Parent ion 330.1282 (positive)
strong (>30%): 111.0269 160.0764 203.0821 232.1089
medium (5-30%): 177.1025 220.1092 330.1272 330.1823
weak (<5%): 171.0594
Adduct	[M+H]+
Candidate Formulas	C11H25Cl2N5S (+0.5 ppm), C14H17F6NO (-1.5 ppm), C17H19N3O2S (+3.4 ppm), C9H18ClF2N7O2 (+9.3 ppm), C8H18F2N7O3P (+9.9 ppm); 52 CHNOPSFCl formulas within 10 ppm
Formula	C17H19N3O2S
Smiles	Cc1ccc(CNC(=O)NC2CC(=O)N(c3ccccc3)C2)s1
Instrument	Bruker timsTOF Pro 2
Collision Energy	20 eV
